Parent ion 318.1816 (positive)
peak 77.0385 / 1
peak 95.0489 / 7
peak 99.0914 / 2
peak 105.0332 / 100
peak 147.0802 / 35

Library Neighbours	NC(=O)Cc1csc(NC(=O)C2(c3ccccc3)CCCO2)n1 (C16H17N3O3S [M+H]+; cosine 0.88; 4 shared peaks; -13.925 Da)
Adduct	[M+H]+
Neutral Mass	317.1739
Formula	C17H23N3O3
Groups	amide; tertiary amine; benzene ring; piperazine
Smiles	NC(=O)CN1CCN(C(=O)C2(c3ccccc3)CCCO2)CC1
Instrument	Orbitrap ID-X
Collision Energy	NCE 60%
